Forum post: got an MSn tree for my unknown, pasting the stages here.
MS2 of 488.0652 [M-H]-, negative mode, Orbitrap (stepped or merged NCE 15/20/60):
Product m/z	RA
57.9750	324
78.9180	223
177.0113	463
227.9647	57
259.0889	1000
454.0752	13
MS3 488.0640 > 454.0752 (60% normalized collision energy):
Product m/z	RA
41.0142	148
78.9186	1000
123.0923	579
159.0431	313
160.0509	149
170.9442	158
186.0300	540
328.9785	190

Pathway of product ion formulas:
C22H23BrN3O3S- -(H2S)-> C22H21BrN3O3-
Formula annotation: C22H24BrN3O3S
Tentative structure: O=C(NC(=S)Nc1ccccc1C(=O)NC1CCCCC1)c1ccc(OC)c(Br)c1
